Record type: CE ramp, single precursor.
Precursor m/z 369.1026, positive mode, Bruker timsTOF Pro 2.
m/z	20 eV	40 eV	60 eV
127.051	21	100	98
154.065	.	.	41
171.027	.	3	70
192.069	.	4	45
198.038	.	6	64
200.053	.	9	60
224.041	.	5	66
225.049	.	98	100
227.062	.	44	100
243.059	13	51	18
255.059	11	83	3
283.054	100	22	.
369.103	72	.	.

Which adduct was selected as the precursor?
[M+H]+
Main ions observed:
283.054 C15H11N2O2S+, 255.059 C14H11N2OS+, 243.059 C13H11N2OS+, 225.049 C13H9N2S+, 127.051 C5H7N2O2+
Molecular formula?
C18H16N4O3S
Structure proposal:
Cc1sc2ncn(CC(=O)N3CCNC3=O)c(=O)c2c1-c1ccccc1
